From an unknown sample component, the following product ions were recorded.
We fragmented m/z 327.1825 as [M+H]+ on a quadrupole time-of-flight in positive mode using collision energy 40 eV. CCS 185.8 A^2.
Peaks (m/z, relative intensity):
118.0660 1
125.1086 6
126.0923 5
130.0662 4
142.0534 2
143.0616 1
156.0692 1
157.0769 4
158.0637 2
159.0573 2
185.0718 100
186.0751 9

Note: [M+H]+ assumed; M = 327.1825 - 1.0073 = 326.1752 Da.
Of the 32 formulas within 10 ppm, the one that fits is C18H22N4O2 (+2.9 ppm, RDBE 10).
Interpreting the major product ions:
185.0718 C11H9N2O+, loss of C7H14N2O
157.0769 C10H9N2+, loss of C8H14N2O2
126.0923 C7H12NO+, loss of C11H11N3O
125.1086 C7H13N2+, loss of C11H10N2O2
Interpreted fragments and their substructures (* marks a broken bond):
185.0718 *C(=O)c1cnn(-c2ccccc2C)c1
157.0769 *c1cnn(-c2ccccc2C)c1
126.0923 *C(C)CN1CCCC1=O
With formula C18H22N4O2, the structure that explains the spectrum is n1cc(C(=O)NC(C)CN2CCCC2=O)cn1-c1ccccc1C.
